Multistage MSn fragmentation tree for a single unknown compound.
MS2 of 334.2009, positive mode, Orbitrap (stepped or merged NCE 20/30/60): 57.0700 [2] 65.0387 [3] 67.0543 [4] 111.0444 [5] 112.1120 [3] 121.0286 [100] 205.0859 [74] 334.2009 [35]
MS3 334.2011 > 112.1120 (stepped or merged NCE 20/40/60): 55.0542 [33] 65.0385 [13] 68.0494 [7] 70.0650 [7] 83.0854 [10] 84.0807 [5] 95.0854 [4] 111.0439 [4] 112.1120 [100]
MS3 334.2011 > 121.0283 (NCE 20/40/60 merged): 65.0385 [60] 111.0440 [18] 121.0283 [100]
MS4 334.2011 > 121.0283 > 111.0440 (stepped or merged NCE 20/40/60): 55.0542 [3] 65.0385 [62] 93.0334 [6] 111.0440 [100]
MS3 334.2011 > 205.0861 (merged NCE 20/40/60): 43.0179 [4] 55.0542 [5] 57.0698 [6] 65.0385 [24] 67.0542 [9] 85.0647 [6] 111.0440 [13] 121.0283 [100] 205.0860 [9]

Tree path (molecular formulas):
C19H28NO4+ -(C12H14O4)-> C7H14N+
C19H28NO4+ -(C12H23NO2)-> C7H5O2+
C19H28NO4+ -(C7H15NO)-> C12H13O3+
Adduct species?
[M+H]+
Identify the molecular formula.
C19H27NO4
Suggested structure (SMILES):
CC1(CO)CCCN(C(=O)c2ccc(OC3CCOCC3)cc2)C1
